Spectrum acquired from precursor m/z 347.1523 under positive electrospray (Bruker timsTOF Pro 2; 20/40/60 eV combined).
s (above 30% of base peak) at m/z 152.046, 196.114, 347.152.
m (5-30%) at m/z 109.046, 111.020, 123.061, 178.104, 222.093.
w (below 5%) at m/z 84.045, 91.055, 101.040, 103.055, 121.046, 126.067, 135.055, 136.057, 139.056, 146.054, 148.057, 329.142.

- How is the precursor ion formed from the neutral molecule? [M+H]+
- Exact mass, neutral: 346.1441
- Give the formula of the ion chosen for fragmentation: C17H20FN4O3+
- Identify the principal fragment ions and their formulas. 222.093 C12H13FNO2+, 196.114 C11H15FNO+, 178.104 C11H13FN+, 136.057 C8H7FN+, 123.061 C8H8F+, 121.046 C8H6F+, 109.046 C7H6F+
- m/z 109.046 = C7H6F+
- Loss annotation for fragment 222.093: C5H7N3O
- Telltale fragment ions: 109.046 = fluorobenzyl
- Molecular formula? C17H19FN4O3
- Rings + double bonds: 10
- functional_groups: methoxy; urea; benzene ring; morpholine; pyrimidine; aryl fluoride
- Top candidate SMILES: COc1cc(NC(=O)N2CC(C)OC(c3ccc(F)cc3)C2)ncn1
